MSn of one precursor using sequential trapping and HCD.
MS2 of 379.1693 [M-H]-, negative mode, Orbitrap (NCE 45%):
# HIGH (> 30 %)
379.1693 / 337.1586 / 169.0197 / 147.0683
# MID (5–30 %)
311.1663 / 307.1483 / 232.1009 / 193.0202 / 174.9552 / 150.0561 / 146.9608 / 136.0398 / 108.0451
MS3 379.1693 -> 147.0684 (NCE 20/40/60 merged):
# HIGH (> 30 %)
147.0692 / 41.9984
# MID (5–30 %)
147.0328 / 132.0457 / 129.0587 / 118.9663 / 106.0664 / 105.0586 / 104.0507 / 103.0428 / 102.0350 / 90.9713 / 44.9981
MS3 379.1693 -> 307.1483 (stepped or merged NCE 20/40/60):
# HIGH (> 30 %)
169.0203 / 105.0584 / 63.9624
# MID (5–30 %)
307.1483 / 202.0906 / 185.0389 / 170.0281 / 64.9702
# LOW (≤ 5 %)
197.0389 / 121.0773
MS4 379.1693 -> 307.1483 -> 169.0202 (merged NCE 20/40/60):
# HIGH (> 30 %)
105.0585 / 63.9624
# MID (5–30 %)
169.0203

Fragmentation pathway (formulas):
C19H27N2O4S- -(C10H18NO3S)-> C9H9NO-
C19H27N2O4S- -(C3H4O2)-> C16H23N2O2S- -(C9H16N)-> C7H7NO2S-
Composition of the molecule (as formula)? C19H28N2O4S
Q: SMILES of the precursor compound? CC(=O)Nc1cc(S(=O)(=O)N2CCCC(CC3CCOC3)C2)ccc1C
